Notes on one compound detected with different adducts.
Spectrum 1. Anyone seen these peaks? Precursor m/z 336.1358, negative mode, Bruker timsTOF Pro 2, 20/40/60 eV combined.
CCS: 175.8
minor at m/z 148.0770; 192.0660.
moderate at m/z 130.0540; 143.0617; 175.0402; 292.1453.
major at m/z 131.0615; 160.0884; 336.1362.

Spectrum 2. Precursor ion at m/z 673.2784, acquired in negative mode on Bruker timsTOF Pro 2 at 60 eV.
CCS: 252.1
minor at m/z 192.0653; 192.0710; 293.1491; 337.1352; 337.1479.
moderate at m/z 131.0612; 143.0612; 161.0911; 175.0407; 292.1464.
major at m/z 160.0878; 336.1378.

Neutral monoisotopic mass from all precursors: 337.1431 from 336.1358 as [M-H]-, 337.1428 from 673.2784 as [2M-H]-.
Chemical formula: C19H19N3O3
Key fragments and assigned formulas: from the [M-H]- precursor, 292.1453 C18H18N3O-; 175.0402 C10H7O3-; 160.0884 C9H10N3-; 131.0615 C8H7N2-; 130.0540 C8H6N2-
Top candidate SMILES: c1ccc2nc(CCNC(=O)CCc3ccc(C(=O)O)cc3)[nH]c2c1
